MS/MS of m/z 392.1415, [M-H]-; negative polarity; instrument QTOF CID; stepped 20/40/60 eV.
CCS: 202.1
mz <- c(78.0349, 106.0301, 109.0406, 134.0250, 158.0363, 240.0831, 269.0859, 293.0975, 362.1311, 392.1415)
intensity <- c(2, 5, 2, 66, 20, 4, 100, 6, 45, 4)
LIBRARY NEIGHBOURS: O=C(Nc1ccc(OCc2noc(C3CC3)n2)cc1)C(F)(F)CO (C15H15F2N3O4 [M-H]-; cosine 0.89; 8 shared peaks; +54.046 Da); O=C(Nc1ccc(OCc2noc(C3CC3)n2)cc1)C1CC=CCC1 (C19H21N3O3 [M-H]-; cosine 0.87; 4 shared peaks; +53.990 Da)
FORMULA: C22H20FN3O3
FRAGMENTS: 362.1311 C21H17FN3O2-; 269.0859 C16H12FNO2-; 134.0250 C7H4NO2-
GROUPS: amide, benzene ring, aryl fluoride
SMILES: O=C(Nc1ccc(OCc2noc(C3CC3)n2)cc1)C1(c2ccc(F)cc2)CC1
